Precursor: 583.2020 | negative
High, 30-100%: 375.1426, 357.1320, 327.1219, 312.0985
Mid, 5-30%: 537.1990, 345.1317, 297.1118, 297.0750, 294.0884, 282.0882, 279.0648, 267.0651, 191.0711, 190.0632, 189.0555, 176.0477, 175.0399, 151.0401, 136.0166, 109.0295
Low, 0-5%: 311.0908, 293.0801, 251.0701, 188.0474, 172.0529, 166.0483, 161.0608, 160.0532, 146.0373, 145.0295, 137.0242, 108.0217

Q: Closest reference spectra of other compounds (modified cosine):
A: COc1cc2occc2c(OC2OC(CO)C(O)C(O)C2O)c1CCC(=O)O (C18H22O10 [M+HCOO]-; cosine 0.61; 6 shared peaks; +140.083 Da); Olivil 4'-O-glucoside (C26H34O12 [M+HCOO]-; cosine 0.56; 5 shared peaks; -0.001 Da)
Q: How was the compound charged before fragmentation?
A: [M+HCOO]-
Q: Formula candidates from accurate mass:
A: C20H30ClF3N8O4 (+1.4 ppm), C24H30N10OS2 (-1.4 ppm), C26H34O12 (-2.3 ppm), C32H31N2O4P (+3.1 ppm), C23H37ClF2N4O2S2 (+4.4 ppm); 235 CHNOPSFCl formulas within 5 ppm
Q: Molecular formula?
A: C26H34O12
Q: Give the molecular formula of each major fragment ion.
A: 375.1426 C20H23O7-; 327.1219 C19H19O5-; 312.0985 C18H16O5-
Q: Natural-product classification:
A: Shikimates and Phenylpropanoids; Lignans
Q: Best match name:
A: challenge-125
Q: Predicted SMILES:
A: COc1cc(C(O)C2COC(c3ccc(OC4OC(CO)C(O)C(O)C4O)c(OC)c3)C2CO)ccc1O
Q: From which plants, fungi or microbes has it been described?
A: Saussurea laniceps
Q: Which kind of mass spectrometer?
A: Orbitrap ID-X
Q: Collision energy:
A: merged NCE 15/20/60
